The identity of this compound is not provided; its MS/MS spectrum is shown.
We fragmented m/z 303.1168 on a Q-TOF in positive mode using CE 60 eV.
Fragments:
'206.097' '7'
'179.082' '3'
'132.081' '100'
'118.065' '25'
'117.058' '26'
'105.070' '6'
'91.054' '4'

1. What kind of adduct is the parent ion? [M+H]+
2. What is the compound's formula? C16H18N2O2S
3. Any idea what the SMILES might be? Cc1cccc2c1CCN2Cc1ccccc1S(N)(=O)=O
4. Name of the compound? 2-[(4-methyl-2,3-dihydro-1H-indol-1-yl)methyl]benzene-1-sulfonamide
